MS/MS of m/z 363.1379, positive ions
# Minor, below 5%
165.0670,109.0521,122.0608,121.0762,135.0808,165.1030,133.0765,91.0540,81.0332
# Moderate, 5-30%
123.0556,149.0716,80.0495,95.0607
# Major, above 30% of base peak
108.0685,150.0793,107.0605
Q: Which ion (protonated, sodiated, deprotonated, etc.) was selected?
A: [M+H]+
Q: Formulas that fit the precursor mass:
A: C18H22N2O4S (+1.6 ppm), C20H20F2O4 (-6.5 ppm), C24H17F3 (+6.6 ppm), C18H19FN2O5 (+7.8 ppm); 104 CHNOPSFCl formulas within 10 ppm
Q: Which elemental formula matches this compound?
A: C18H22N2O4S
Q: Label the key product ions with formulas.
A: 150.0793 C8H10N2O+; 149.0716 C8H9N2O+; 108.0685 C6H8N2+; 107.0605 C6H7N2+
Q: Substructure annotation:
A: amide, methoxy, aniline nitrogen, sulfonamide, benzene ring
Q: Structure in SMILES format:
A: COc1ccc(C(C)C)cc1S(=O)(=O)Nc1ccc(NC(C)=O)cc1
Q: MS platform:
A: Bruker timsTOF Pro 2
Q: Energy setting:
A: 40 eV
Q: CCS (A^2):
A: 189.5
